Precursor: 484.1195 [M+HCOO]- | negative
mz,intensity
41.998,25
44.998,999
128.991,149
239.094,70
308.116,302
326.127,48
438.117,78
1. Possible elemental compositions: C14H21Cl2F2N9O (-0.3 ppm), C22H19ClFN5O2 (+0.4 ppm), C14H25F4N3O4S2 (-2.2 ppm), C28H14FN5 (-4.6 ppm); 122 CHNOPSFCl formulas within 5 ppm
2. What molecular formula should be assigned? C22H19ClFN5O2
3. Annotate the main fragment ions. 308.116 C16H14N5O2-; 239.094 C13H11N4O-; 128.991 C6H3ClF-
4. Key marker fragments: 41.998 = cyanate
5. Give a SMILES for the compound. O=c1c2cnn(CCNC(=O)c3c(F)cccc3Cl)c2ncn1Cc1cccc(C)c1
6. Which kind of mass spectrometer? Orbitrap ID-X
7. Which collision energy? NCE 15/20/60 merged
